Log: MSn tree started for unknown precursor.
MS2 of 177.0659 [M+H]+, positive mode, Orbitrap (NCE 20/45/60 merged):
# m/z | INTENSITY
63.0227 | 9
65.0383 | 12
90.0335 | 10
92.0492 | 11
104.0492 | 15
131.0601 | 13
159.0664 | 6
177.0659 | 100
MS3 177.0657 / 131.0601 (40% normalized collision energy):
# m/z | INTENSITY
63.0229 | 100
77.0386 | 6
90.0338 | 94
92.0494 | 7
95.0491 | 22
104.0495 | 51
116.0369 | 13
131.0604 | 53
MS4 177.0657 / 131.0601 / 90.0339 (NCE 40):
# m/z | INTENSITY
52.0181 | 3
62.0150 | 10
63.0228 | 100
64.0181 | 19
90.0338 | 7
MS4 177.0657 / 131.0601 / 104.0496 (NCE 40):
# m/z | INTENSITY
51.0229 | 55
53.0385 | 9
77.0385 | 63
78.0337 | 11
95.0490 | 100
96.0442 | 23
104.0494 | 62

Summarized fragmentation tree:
C9H9N2O2+, minus CH2O2 gives C8H7N2+, minus C2H3N gives C6H4N+
C9H9N2O2+, minus CH2O2 gives C8H7N2+, minus CHN gives C7H6N+
What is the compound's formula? C9H8N2O2
Structure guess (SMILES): OC(=O)c1cccc2ncn(C)c12
